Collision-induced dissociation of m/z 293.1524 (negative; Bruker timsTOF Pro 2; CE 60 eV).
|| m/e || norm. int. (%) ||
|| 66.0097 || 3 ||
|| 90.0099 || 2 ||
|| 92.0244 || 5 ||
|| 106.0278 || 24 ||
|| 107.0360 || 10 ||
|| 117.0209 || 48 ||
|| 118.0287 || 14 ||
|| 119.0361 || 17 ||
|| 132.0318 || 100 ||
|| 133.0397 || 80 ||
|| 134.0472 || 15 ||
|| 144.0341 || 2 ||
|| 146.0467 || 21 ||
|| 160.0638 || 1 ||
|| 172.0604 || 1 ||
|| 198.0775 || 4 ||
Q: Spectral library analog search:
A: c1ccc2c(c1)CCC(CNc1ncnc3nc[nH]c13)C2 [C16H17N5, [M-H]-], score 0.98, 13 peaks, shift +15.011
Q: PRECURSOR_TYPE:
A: [M-H]-
Q: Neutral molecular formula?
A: C16H18N6
Q: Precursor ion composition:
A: C16H17N6-
Q: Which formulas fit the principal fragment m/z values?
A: 133.0397 C5H3N5-, 132.0318 C5H2N5-, 117.0209 C5HN4-
Q: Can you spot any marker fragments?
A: 134.0472 = deprotonated adenine
Q: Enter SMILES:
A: c1ccc(N2CCC(CNc3ncnc4nc[nH]c34)C2)cc1
